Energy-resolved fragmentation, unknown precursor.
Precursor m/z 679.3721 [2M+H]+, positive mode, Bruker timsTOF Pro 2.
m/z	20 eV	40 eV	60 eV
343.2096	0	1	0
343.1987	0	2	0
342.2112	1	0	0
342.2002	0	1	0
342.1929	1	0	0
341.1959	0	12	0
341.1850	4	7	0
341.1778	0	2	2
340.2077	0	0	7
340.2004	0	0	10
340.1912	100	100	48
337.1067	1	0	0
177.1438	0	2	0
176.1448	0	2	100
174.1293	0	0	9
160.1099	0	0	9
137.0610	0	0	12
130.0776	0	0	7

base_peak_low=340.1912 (C21H26NO3+); base_peak_high=176.1448 (C12H18N+)
1. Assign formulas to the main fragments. 340.1912 C21H26NO3+, 176.1448 C12H18N+, 137.0610 C8H9O2+
2. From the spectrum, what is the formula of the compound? C21H25NO3
3. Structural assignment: COc1ccc(OCC(=O)N2CCC(Cc3ccccc3)CC2)cc1
